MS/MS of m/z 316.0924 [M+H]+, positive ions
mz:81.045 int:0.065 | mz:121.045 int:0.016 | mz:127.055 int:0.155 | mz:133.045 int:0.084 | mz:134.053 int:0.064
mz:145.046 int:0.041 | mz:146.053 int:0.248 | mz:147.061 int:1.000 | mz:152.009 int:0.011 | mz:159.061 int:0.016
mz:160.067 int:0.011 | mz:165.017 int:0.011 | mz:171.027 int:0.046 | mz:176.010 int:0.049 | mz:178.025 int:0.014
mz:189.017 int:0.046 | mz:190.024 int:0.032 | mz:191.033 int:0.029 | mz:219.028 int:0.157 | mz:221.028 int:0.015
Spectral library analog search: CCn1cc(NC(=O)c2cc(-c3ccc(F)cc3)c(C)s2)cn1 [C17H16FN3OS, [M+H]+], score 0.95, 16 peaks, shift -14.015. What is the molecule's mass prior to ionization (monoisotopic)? 315.0842. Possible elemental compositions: C10H13F4N3O4 (+2.9 ppm), C16H14FN3OS (+3.1 ppm), C9H22N3O3PS2 (+3.5 ppm), C8H18FN5O3S2 (+5.1 ppm); 54 CHNOPSFCl formulas within 10 ppm. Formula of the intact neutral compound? C16H14FN3OS. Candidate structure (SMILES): c1(C(=O)NCc2ncc[nH]2)cc(-c2ccc(F)cc2)c(C)s1. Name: 4-(4-fluorophenyl)-N-[(1H-imidazol-2-yl)methyl]-5-methylthiophene-2-carboxamide. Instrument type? Bruker timsTOF Pro 2. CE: 60 eV. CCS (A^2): 181.8.
